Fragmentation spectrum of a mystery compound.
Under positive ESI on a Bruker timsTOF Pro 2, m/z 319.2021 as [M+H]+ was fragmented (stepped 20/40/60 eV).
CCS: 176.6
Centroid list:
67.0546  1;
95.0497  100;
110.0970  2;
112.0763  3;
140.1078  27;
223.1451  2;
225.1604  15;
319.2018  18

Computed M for [M+H]+: 319.2021 - 1.0073 = 318.1948
formula_candidates=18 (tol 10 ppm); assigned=C18H26N2O3; error=+1.5 ppm; rdbe=7
Major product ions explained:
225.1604 C12H21N2O2+, loss of C6H6O
140.1078 C8H14NO+, loss of C10H13NO2
112.0763 C6H10NO+, loss of C12H17NO2
95.0497 C6H7O+, loss of C12H20N2O2
Fragment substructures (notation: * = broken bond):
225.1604 *N(C(=O)CN1CCOC2CCCC21)C1CC1
140.1078 *CN1CCOC2CCCC21
112.0763 *CC(=O)N(C*)C1CC1
95.0497 *Cc1ccc(C)o1
This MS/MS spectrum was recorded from C12CCCC1N(CC(=O)N(Cc1ccc(C)o1)C1CC1)CCO2, which has the formula C18H26N2O3.
